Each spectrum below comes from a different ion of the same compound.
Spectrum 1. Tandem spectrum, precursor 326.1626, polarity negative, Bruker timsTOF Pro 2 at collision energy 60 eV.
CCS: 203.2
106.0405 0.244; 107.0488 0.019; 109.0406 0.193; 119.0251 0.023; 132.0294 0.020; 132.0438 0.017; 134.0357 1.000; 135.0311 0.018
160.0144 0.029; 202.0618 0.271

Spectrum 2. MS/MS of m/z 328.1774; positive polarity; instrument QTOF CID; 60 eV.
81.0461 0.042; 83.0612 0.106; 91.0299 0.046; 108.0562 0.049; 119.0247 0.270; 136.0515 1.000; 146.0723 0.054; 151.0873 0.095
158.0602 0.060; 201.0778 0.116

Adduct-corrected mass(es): 327.1699 from 326.1626 as [M-H]-; 327.1701 from 328.1774 as [M+H]+.
FORMULA	C17H21N5O2
FRAGMENTS	from the [M+H]+ precursor, 201.0778 C10H9N4O+, 151.0873 C8H11N2O+, 136.0515 C6H6N3O+, 119.0247 C6H3N2O+, 83.0612 C4H7N2+
SMILES	CC(C)c1cc(C(=O)Nc2ccc(NC(=O)C3CC3)nc2)n(C)n1
